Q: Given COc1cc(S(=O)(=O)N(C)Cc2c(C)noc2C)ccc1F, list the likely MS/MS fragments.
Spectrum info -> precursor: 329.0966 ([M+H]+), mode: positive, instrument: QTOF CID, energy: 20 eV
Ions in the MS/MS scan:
82.0654 (24), 110.0606 (169), 125.0403 (43), 139.0870 (35), 189.0022 (448), 232.0444 (547), 329.0973 (999)
